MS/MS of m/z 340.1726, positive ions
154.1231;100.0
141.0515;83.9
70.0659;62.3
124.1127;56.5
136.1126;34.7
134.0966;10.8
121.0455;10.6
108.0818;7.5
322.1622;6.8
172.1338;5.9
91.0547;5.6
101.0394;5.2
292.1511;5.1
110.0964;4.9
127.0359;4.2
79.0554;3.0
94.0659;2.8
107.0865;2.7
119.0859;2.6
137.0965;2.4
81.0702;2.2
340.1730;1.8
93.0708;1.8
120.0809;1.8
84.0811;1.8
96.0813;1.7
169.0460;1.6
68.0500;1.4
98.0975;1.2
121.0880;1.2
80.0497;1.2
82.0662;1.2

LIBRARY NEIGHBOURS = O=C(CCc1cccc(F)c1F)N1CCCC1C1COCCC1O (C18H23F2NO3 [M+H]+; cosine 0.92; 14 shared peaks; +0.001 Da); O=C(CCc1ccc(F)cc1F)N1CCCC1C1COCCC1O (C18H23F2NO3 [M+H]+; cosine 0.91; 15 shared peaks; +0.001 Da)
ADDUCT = [M+H]+
CANDIDATE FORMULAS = C13H29N3O3S2 (+0.9 ppm), C18H23F2NO3 (+2.1 ppm), C8H21F4N7O3 (+3.3 ppm), C24H21NO (+8.9 ppm); 34 CHNOPSFCl formulas within 10 ppm
FORMULA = C18H23F2NO3
FRAGMENTS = 322.1622 C18H22F2NO2+, 172.1338 C9H18NO2+, 154.1231 C9H16NO+, 141.0515 C8H7F2+, 136.1126 C9H14N+, 134.0966 C9H12N+, 124.1127 C8H14N+, 70.0659 C4H8N+
SMILES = O=C(CCc1cc(F)ccc1F)N1CCCC1C1COCCC1O
NAME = 3-(2,5-difluorophenyl)-1-[2-(4-hydroxyoxan-3-yl)pyrrolidin-1-yl]propan-1-one
INSTRUMENT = Bruker timsTOF Pro 2
COLLISION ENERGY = 40 eV
CCS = 170.1
